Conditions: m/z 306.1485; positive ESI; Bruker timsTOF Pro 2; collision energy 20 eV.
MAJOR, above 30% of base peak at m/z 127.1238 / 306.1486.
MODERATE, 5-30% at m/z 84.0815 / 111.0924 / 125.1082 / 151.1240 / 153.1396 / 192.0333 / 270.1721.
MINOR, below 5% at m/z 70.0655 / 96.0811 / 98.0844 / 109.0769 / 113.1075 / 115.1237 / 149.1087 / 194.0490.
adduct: [M+H]+
neutral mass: 305.1407
formula: C15H20ClN5
fragments: 270.1721 C15H20N5+; 192.0333 C9H7ClN3+; 153.1396 C9H17N2+; 127.1238 C7H15N2+; 111.0924 C6H11N2+
neutral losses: ClH (hydrogen chloride) to 270.1721
groups: tertiary amine; nitrile; pyridine; piperazine; aryl chloride
smiles: CCN1CCN(C2CN(c3ncc(C#N)cc3Cl)C2)CC1
